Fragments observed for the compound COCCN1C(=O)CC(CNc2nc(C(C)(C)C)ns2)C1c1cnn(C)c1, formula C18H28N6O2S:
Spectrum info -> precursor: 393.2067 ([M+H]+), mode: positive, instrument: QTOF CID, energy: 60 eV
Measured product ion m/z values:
94.0656:24[C6H8N+] 95.0612:33[C5H7N2+] 116.0526:16 121.0767:100[C7H9N2+] 133.0766:49[C8H9N2+] 149.0715:15[C8H9N2O+] 161.0714:14[C9H9N2O+] 170.0751:65[C7H12N3S+]
CCS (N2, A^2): 192.0
